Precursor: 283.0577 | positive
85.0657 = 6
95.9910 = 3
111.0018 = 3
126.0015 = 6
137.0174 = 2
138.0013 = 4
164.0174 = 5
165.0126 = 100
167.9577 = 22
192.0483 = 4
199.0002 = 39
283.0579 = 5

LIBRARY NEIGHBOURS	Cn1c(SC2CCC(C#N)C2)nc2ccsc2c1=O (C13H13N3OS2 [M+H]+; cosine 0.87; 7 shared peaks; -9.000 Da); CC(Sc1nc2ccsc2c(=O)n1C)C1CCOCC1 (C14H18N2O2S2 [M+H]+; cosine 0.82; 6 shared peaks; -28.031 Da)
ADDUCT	[M+H]+
CANDIDATE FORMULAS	C14H9F3O3 (+0.2 ppm), C12H14N2O2S2 (+2.7 ppm), C9H13ClF2N4S (-4.7 ppm), C9H12F2N2O4S (+6.5 ppm); 54 CHNOPSFCl formulas within 10 ppm
FORMULA	C12H14N2O2S2
FRAGMENTS	199.0002 C7H7N2OS2+; 167.9577 C6H2NOS2+; 165.0126 C7H5N2OS+; 85.0657 C5H9O+
GROUPS	thioether; thiophene; pyrimidine
SMILES	Cn1c(SCC2CCCO2)nc2ccsc2c1=O
NAME	3-methyl-2-{[(oxolan-2-yl)methyl]sulfanyl}-3H,4H-thieno[3,2-d]pyrimidin-4-one
INSTRUMENT	Bruker timsTOF Pro 2
COLLISION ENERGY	40 eV
CCS	157.3
